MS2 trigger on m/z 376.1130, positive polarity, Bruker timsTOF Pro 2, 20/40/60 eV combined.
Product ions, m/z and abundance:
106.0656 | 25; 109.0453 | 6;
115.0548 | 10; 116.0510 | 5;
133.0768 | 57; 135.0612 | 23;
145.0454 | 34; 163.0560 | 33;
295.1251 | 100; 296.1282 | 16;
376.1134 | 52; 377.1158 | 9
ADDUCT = [M+H]+
NEUTRAL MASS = 375.1053
PRECURSOR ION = C18H19FN3O3S+
FRAGMENTS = 295.1251 C18H16FN2O+; 163.0560 C10H8FO+; 145.0454 C10H6F+; 135.0612 C9H8F+; 106.0656 C7H8N+
DIAGNOSTIC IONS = 109.0453 = fluorobenzyl
FORMULA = C18H18FN3O3S
RDBE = 11
GROUPS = amide; aniline nitrogen; sulfonamide; benzene ring; aryl fluoride
SMILES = NS(=O)(=O)N1CCc2ccc(NC(=O)C3CC3c3ccccc3F)cc21
NAME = 2-(2-fluorophenyl)-N-(1-sulfamoyl-2,3-dihydro-1H-indol-6-yl)cyclopropane-1-carboxamide
